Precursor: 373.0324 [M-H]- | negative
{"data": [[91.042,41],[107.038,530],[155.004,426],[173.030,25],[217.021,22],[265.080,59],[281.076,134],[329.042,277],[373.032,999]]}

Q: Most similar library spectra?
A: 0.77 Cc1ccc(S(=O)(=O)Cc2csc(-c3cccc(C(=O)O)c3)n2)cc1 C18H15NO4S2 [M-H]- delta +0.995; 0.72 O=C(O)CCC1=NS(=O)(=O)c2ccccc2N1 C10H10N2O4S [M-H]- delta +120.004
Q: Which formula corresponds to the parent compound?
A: C17H14N2O4S2
Q: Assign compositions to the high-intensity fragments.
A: 329.042 C16H13N2O2S2-; 155.004 C6H5NO2S-; 91.042 C6H5N-
Q: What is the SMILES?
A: Cc1ccc(S(=O)(=O)Cc2csc(-c3cccc(C(=O)O)c3)n2)nc1
Q: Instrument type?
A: Bruker timsTOF Pro 2
Q: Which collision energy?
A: 20/40/60 eV combined
Q: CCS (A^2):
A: 180.4
